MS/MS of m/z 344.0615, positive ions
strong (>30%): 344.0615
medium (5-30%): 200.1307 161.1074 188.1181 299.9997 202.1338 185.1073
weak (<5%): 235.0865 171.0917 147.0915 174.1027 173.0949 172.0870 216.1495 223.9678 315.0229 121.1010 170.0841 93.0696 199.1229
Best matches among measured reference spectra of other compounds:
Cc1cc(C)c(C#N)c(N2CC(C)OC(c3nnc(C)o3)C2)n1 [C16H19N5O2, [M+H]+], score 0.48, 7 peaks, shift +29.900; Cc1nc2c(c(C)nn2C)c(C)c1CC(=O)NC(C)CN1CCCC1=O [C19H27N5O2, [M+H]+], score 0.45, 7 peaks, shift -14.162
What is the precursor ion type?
[M+H]+
What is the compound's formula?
C13H18IN3
Which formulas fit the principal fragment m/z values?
299.9997 C10H11IN3+; 200.1307 C13H16N2+; 188.1181 C11H14N3+
Total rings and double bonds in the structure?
6
Any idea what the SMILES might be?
CCC(CC)c1cc(C)nc2c(I)c(C)nn12
MS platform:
Orbitrap ID-X
Which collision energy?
stepped or merged NCE 20/45/60
